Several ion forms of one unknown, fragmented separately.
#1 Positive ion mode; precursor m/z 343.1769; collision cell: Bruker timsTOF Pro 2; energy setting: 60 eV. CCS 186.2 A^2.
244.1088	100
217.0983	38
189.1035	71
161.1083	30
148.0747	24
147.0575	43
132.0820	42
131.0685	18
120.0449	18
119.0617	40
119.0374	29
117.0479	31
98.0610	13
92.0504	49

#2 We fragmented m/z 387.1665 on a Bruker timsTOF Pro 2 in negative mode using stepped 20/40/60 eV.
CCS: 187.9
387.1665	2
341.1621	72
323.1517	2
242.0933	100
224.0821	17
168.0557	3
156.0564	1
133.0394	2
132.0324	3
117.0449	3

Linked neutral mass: 342.1696 from 343.1769 as [M+H]+; 342.1683 from 387.1665 as [M+HCOO]-
- Assigned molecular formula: C18H22N4O3
- What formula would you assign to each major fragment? from the [M+HCOO]- precursor, 341.1621 C18H21N4O3-, 242.0933 C13H12N3O2-, 224.0821 C13H10N3O-, 168.0557 C10H6N3-
- Structure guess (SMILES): O=C(c1ccc2cncn2c1)N1CCCC(O)(C(=O)N2CCCC2)C1
